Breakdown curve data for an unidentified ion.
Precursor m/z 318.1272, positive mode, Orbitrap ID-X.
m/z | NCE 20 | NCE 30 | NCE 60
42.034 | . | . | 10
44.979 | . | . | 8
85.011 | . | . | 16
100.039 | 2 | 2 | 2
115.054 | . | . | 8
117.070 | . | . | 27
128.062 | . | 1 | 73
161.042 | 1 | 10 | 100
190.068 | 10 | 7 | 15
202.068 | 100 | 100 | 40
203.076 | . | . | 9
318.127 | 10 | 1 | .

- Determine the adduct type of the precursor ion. [M+H]+
- Composition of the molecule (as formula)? C16H19N3O2S
- SMILES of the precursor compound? CC(=O)NCC(=O)NCc1sc(-c2ccccc2C)nc1C
